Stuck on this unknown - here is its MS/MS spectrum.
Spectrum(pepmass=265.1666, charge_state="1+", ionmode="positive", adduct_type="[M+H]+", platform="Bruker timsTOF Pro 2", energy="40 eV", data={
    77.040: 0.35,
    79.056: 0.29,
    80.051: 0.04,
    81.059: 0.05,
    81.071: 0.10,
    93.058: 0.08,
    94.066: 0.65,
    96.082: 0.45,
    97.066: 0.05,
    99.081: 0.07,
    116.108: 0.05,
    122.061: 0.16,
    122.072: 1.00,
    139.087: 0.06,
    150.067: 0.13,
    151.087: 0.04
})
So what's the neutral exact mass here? 264.1586. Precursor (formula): C13H21N4O2+. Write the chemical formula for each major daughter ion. 122.072 C6H8N3+; 96.082 C6H10N+; 94.066 C6H8N+. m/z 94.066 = C6H8N+. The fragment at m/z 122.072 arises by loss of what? C7H13NO2. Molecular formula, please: C13H20N4O2. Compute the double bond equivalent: 6. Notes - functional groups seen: amide. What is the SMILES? CC1(CNC(=O)C2CCc3[nH]nnc3C2)CCOC1.
